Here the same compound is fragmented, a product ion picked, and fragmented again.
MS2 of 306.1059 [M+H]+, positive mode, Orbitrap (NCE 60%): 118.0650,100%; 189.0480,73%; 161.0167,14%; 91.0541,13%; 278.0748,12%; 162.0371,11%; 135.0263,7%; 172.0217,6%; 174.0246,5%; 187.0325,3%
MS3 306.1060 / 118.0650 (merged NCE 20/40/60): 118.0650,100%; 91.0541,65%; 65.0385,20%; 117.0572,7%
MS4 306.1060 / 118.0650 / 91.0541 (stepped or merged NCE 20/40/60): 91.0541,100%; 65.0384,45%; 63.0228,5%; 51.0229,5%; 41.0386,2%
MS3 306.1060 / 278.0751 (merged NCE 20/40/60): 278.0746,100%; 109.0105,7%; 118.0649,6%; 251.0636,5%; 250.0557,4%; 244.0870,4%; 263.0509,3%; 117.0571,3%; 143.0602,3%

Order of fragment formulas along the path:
C18H16N3S+, minus C10H8N2S gives C8H8N+, minus CHN gives C7H7+
C18H16N3S+, minus C2H4 gives C16H12N3S+
{"formula": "C18H15N3S", "smiles": "N#Cc1c(N=Cc2c[nH]c3ccccc23)sc2c1CCCC2"}
